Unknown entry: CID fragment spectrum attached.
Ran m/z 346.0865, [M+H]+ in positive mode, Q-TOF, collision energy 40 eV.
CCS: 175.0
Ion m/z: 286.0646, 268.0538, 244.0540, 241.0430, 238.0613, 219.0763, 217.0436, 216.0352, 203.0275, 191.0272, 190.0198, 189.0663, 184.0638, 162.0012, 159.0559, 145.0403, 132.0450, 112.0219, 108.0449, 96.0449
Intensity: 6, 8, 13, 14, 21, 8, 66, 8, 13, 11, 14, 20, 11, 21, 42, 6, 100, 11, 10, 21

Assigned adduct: [M+H]+. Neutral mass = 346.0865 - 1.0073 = 345.0792 Da.
Taking C16H15N3O4S from the 92 candidates at 10 ppm (+2.6 ppm error, RDBE 11).
Which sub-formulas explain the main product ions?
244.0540 C12H10N3OS+, loss of C4H6O3
217.0436 C11H9N2OS+, loss of C5H7NO3
203.0275 C10H7N2OS+, loss of C6H9NO3
190.0198 C9H6N2OS+, loss of C7H10NO3
189.0663 C10H9N2O2+, loss of C6H7NO2S
162.0012 C8H4NOS+, loss of C8H12N2O3
159.0559 C9H7N2O+, loss of C7H9NO3S
112.0219 C5H6NS+, loss of C11H10N2O4
96.0449 C5H6NO+, loss of C11H10N2O3S
Substructures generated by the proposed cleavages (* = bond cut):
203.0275 *CSc1nc2ccccc2c(=O)n1C*
189.0663 *C(=O)Cn1c(*)nc2ccccc2c1=O
159.0559 *Cn1c(*)nc2ccccc2c1=O
96.0449 *Cc1cc(C)on1
The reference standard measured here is methyl 2-(2-{[(5-methyl-1,2-oxazol-3-yl)methyl]sulfanyl}-4-oxo-3,4-dihydroquinazolin-3-yl)acetate, C16H15N3O4S, COC(=O)Cn1c(SCc2cc(C)on2)nc2ccccc2c1=O.
